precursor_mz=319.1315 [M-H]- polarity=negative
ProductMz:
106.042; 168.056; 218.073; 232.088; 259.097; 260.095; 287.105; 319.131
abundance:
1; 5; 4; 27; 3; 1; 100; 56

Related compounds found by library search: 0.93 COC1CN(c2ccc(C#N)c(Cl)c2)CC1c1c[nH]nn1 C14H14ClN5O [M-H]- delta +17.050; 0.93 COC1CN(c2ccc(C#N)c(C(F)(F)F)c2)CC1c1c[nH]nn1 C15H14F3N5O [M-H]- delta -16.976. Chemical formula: C17H16N6O. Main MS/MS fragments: 287.105 C16H11N6-; 232.088 C15H10N3-; 218.073 C14H8N3-; 168.056 C10H6N3-. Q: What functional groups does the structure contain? methoxy, nitrile, benzene ring, pyridine, pyrrolidine. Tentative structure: COC1CN(c2c(C#N)cnc3ccccc23)CC1c1c[nH]nn1. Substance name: 4-[(3S,4S)-3-methoxy-4-(1H-1,2,3-triazol-4-yl)pyrrolidin-1-yl]quinoline-3-carbonitrile. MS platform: Bruker timsTOF Pro 2. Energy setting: 20 eV. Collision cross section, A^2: 185.9.
